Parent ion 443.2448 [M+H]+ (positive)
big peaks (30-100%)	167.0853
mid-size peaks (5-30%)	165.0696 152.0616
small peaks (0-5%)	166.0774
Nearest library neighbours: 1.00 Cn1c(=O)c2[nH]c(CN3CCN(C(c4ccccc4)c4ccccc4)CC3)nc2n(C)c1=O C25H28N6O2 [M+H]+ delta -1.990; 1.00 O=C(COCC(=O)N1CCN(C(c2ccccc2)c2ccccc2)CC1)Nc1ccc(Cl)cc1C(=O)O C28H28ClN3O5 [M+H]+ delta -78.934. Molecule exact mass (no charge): 442.2369. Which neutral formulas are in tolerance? C20H36F2O8 (-0.7 ppm), C27H30N4O2 (+1.5 ppm), C26H35ClN2O2 (-2.7 ppm), C18H37Cl2FN6O (-3.3 ppm), C22H30F4N4O (+4.4 ppm); 55 CHNOPSFCl formulas within 5 ppm. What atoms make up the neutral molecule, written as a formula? C27H30N4O2. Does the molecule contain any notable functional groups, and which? amide; tertiary amine; benzene ring; piperazine; pyrimidine. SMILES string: O=C(c1cc(C2CCOCC2)ncn1)N1CCN(C(c2ccccc2)c2ccccc2)CC1. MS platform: Orbitrap ID-X. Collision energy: stepped or merged NCE 15/20/60.
